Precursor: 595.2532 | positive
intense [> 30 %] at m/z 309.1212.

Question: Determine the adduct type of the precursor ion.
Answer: [2M+Na]+
Question: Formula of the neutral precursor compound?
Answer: C16H18N2O3
Question: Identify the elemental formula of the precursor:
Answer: C32H36N4NaO6+
Question: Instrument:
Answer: Bruker timsTOF Pro 2
Question: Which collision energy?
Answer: 20 eV
Question: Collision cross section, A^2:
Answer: 236.8
